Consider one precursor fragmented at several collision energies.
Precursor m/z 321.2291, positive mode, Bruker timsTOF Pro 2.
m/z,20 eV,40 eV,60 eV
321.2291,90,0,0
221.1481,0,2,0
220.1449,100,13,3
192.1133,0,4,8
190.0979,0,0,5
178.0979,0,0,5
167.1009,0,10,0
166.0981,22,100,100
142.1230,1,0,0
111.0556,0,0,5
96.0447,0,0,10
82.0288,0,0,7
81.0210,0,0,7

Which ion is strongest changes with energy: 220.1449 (C12H18N3O+) at the low end, 166.0981 (C8H12N3O+) at the high end.
adduct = [M+H]+
formula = C17H28N4O2
smiles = COc1nc(C)nc(N2CCC(N3CCOC(C)C3)CC2)c1C
name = 4-[1-(6-methoxy-2,5-dimethylpyrimidin-4-yl)piperidin-4-yl]-2-methylmorpholine
